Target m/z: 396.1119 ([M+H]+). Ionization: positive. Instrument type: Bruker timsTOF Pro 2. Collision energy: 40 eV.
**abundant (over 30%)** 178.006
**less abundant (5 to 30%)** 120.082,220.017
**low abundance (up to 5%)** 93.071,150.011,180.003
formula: C21H18ClN3O3
rdbe: 14
smiles: Cc1onc(-c2ccccc2Cl)c1C(=O)NCC(=O)N1Cc2ccccc2C1
